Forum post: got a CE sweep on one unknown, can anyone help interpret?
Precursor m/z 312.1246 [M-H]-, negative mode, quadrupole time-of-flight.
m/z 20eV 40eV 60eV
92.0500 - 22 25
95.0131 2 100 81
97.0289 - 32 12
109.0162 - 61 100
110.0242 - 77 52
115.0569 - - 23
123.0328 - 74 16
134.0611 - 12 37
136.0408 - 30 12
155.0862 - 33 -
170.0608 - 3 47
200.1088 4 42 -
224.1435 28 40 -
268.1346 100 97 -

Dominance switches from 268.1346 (C17H18NO2-) to 109.0162 (C5H3NO2-) across the collision energy range.
Identify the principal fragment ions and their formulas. 268.1346 C17H18NO2-; 224.1435 C16H18N-; 200.1088 C13H14NO-; 170.0608 C11H8NO-; 155.0862 C12H11-; 136.0408 C7H6NO2-; 134.0611 C8H8NO-; 123.0328 C6H5NO2-. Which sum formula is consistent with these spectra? C18H19NO4. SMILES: O=C(O)c1ccc(C(=O)N2CCCC2CCc2ccccc2)o1.
